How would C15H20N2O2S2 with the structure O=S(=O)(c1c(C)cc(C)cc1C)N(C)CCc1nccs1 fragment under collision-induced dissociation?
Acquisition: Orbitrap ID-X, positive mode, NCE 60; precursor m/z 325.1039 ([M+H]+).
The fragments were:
strong (>30%): 91.054 119.085 [C9H11+]
medium (5-30%): 99.013 [C4H5NS+] 117.070 [C9H9+] 137.096
weak (<5%): 79.054 93.069 98.006 [C4H4NS+] 100.021 [C4H6NS+] 103.054 [C8H7+] 104.062 [C8H8+] 112.021 [C5H6NS+] 147.091
